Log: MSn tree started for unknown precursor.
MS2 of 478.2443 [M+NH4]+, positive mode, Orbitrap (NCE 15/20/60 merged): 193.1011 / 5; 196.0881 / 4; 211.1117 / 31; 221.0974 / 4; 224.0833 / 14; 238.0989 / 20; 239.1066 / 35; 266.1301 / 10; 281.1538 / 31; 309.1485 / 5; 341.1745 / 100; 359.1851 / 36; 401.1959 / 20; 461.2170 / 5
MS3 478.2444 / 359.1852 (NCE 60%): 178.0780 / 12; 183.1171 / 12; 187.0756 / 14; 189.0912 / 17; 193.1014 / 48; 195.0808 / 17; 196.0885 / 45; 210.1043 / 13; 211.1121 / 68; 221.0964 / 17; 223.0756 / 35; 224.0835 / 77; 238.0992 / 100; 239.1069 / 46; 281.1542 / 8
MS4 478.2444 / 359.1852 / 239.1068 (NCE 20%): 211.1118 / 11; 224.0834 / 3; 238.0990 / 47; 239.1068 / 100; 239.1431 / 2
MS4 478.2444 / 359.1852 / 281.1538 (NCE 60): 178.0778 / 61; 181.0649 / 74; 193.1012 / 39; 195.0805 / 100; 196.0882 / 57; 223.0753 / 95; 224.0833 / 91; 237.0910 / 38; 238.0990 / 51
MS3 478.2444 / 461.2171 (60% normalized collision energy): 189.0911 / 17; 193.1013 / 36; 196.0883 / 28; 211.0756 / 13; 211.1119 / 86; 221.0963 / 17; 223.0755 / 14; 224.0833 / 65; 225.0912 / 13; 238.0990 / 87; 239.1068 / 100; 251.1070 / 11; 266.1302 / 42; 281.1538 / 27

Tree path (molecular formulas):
C25H36NO8+, minus C4H9NO3 gives C21H27O5+, minus C5H12O3 gives C16H15O2+
C25H36NO8+, minus C4H9NO3 gives C21H27O5+, minus C2H6O3 gives C19H21O2+
C25H36NO8+, minus H3N gives C25H33O8+
Q: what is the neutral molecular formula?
C25H32O8
Elucidated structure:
COC(=O)C1(C)CCC(OC(C)=O)C2(C)c3c(O)cc(C(C)C)cc3C(=O)C(OC(C)=O)C12
